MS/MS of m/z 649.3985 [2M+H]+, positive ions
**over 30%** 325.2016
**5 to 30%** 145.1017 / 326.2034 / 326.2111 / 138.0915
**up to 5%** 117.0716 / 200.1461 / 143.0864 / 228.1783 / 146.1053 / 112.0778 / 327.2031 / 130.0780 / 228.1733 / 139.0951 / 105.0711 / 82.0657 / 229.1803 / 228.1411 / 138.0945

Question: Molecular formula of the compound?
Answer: C19H24N4O
Question: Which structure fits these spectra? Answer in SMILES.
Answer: Cc1ccccc1C1CC(N(C(=O)C(C)n2cncn2)C2CC2)C1
Question: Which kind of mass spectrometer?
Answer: Bruker timsTOF Pro 2
Question: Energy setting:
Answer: 20/40/60 eV combined
Question: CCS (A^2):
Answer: 259.3
